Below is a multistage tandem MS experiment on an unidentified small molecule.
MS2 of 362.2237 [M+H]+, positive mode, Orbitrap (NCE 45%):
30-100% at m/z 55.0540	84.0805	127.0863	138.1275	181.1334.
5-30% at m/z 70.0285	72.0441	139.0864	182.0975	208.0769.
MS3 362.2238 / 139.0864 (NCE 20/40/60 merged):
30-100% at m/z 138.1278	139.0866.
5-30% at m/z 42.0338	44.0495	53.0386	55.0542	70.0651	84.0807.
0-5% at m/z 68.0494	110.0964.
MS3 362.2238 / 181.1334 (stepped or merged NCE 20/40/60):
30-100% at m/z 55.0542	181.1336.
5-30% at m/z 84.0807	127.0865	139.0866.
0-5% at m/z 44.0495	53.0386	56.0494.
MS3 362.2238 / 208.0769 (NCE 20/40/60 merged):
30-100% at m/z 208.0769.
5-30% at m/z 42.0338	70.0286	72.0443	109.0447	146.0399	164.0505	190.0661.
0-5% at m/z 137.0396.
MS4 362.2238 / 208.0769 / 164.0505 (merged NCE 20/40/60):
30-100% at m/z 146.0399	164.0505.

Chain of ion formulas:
C20H29FN3O2+, minus C13H18FNO gives C7H11N2O+
C20H29FN3O2+, minus C10H12FNO gives C10H17N2O+
C20H29FN3O2+, minus C9H18N2 gives C11H11FNO2+, minus C2H4O gives C9H7FNO+
FORMULA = C20H28FN3O2
SMILES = O=C(NC1CCN(CC2CC2)CC1)N1CCOC(c2cccc(F)c2)C1
